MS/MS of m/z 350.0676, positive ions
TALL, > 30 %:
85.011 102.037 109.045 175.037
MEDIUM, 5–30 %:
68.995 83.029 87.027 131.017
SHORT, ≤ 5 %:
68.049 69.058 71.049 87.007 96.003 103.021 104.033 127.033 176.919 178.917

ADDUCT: [M+H]+
NEUTRAL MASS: 349.0596
FORMULA: C14H14F3NO4S
FRAGMENTS: 175.037 C8H6F3O+, 102.037 C4H8NS+, 87.027 C4H7S+, 85.011 C4H5S+, 68.995 CF3+
SMILES: O=C(Cc1ccc(OC(F)(F)F)cc1)NC1(C(=O)O)CCSC1
NAME: 3-{2-[4-(trifluoromethoxy)phenyl]acetamido}thiolane-3-carboxylic acid
INSTRUMENT: Bruker timsTOF Pro 2
COLLISION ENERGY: 60 eV
CCS: 172.5
